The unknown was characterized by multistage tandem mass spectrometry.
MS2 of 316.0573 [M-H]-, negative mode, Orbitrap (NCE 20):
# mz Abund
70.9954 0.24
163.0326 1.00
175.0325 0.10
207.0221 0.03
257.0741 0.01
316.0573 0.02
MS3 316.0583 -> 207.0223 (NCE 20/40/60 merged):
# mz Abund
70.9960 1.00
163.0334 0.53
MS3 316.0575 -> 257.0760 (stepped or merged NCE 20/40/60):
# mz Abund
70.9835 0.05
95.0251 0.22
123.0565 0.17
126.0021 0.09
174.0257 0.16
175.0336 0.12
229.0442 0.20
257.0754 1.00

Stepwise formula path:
C15H14N3OS2- -(CHNS)-> C14H13N2OS-
formula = C15H15N3OS2
smiles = Cc1nc(-n2cccc2)sc1C(=O)NCCc1ccsc1
